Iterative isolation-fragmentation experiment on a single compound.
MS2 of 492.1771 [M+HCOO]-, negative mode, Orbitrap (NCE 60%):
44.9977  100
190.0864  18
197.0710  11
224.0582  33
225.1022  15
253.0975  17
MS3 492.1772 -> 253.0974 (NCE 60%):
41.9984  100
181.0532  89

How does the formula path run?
C26H26N3O7- -(C11H13NO5)-> C15H13N2O2-
{"formula": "C25H25N3O5", "smiles": "CCN1C(=O)c2cc(NC(=O)NCc3ccc(OC)c(OC)c3)ccc2Oc2ccccc21"}
